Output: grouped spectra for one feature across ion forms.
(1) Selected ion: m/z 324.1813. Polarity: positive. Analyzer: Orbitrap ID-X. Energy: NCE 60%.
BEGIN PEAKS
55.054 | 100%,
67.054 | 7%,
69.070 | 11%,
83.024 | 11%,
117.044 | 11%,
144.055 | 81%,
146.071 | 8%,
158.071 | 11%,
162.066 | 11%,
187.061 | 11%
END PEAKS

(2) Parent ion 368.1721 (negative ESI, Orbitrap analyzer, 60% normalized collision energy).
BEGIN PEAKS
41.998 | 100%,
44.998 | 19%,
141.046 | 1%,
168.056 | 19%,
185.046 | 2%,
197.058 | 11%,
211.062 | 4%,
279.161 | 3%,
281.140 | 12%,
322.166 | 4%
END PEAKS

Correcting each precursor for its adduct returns 323.1740 from 324.1813 as [M+H]+; 323.1739 from 368.1721 as [M+HCOO]-.
Formula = C18H21N5O
Fragments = from the [M+HCOO]- precursor, 322.166 C18H20N5O-; 281.140 C16H17N4O-; 211.062 C11H7N4O-; 168.056 C10H6N3-
Smiles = Cc1nnc(-c2nnc(NCC3CCCCC3)c3ccccc23)o1
Name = N-(CYCLOHEXYLMETHYL)-4-(5-METHYL-1,3,4-OXADIAZOL-2-YL)PHTHALAZIN-1-AMINE
